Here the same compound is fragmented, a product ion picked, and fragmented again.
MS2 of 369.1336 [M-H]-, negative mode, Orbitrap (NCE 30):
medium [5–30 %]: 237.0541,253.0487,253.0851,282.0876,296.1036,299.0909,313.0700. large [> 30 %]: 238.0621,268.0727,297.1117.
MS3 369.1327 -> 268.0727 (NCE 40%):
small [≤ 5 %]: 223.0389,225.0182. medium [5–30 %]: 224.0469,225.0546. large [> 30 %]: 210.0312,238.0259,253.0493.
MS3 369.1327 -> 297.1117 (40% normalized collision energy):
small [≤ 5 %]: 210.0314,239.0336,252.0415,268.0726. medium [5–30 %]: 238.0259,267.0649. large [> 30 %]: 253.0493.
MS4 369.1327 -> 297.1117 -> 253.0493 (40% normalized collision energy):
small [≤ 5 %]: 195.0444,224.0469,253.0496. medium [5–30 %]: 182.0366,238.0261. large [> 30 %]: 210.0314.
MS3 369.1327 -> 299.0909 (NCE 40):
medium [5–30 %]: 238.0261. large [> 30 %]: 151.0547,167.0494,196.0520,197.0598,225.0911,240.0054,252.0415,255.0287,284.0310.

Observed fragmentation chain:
C21H21O6- -(C5H9O2)-> C16H12O4-
C21H21O6- -(C3H4O2)-> C18H17O4- -(C3H8)-> C15H9O4-
C21H21O6- -(C4H6O)-> C17H15O5-
{"formula": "C21H22O6", "smiles": "CCOc1cc2c(C(=O)O)cc3ccc(OC)c(OCC)c3c2cc1OC"}
